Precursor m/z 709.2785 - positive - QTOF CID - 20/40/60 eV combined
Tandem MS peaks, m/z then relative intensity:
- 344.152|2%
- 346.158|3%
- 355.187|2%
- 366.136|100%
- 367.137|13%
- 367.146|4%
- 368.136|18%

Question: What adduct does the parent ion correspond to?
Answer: [2M+Na]+
Question: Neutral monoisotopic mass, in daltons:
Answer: 343.1451
Question: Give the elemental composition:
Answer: C19H22ClN3O
